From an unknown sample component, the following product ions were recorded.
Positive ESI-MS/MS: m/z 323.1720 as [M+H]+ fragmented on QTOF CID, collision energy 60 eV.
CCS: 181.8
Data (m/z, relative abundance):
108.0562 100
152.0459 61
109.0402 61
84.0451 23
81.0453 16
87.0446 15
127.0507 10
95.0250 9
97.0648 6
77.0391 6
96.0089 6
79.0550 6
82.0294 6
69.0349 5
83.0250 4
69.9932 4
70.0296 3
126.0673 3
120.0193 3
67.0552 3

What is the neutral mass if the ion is [M+H]+? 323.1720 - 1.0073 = 322.1647 Da.
Filtering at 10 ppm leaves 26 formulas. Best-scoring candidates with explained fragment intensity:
C15H22N4O4 +1.9 ppm, 100%
C13H24F2N4OS +2.6 ppm, 94%
C13H19FN8O -5.8 ppm, 97%
Unlike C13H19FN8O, C15H22N4O4 can explain m/z 96.0089, namely as C4H2NO2+.
Best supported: C15H22N4O4, mass error +1.9 ppm, RDBE 7.
Working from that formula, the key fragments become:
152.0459 C6H6N3O2+, loss of C9H17NO2
127.0507 C5H7N2O2+, loss of C10H16N2O2
109.0402 C5H5N2O+, loss of C10H18N2O3
108.0562 C5H6N3+, loss of C10H17NO4
97.0648 C6H9O+, loss of C9H14N4O3
95.0250 C4H3N2O+, loss of C11H20N2O3
87.0446 C4H7O2+, loss of C11H16N4O2
84.0451 C4H6NO+, loss of C11H17N3O3
81.0453 C4H5N2+, loss of C11H18N2O4
Assigned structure COc1nccc(NC(=O)N2CC(C)OC3(CCOCC3)C2)n1; molecular formula C15H22N4O4.
